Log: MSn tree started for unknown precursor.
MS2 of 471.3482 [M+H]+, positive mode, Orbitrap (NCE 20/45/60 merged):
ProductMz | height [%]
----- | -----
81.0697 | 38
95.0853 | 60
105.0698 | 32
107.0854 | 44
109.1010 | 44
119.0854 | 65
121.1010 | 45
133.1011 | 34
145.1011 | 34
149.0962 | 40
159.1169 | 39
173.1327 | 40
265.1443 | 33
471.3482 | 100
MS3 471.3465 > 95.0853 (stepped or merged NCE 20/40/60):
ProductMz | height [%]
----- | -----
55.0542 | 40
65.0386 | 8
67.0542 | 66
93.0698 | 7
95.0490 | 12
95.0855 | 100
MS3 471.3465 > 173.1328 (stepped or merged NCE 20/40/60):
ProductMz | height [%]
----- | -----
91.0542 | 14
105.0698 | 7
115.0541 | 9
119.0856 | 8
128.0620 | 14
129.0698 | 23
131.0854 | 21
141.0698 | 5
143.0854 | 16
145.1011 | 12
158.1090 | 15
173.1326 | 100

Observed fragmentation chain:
C30H47O4+ -(C23H36O4)-> C7H11+
C30H47O4+ -(C17H30O4)-> C13H17+
Q: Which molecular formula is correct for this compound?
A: C30H46O4
Q: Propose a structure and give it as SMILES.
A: CC1CCC2(C)CCC3(C)C(=CC(=O)C4C5(C)CCC(O)C(C)(C(=O)O)C5CCC43C)C2C1C
Q: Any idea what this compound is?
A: 11-Keto-beta-boswellic acid
Q: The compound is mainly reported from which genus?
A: Boswellia
